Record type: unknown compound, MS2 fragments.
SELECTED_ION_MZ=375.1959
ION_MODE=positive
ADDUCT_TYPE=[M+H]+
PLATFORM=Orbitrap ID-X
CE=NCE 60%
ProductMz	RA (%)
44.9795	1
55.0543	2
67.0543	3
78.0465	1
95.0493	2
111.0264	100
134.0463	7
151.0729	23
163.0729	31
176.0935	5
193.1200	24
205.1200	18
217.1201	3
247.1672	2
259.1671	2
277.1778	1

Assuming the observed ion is [M+H]+, M is 375.1959 - 1.0073 = 374.1886 Da.
Mass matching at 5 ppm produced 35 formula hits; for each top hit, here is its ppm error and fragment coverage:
C18H26N6OS -0.7 ppm, 100%
C20H29F3OS -1.3 ppm, 95%
C15H27FN6O2S -3.7 ppm, 98%
Fragment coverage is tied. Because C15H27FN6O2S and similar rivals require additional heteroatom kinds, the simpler C18H26N6OS is chosen (-0.7 ppm; RDBE 9).
Major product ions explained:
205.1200 C9H13N6+, loss of C9H14OS
193.1200 C8H13N6+, loss of C10H14OS
176.0935 C8H10N5+, loss of C10H17NOS
111.0264 C6H7S+, loss of C12H20N6O
Q: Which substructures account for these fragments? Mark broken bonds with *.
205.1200 *CNc1nc(N*)nc2c1ncn2CCC
193.1200 *Nc1nc(N*)c2ncn(CCC)c2n1
111.0264 *Cc1ccc(C)s1
So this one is GV-58, C18H26N6OS, with SMILES CCCn1cnc2c(NCc3ccc(C)s3)nc(NC(CC)CO)nc21.
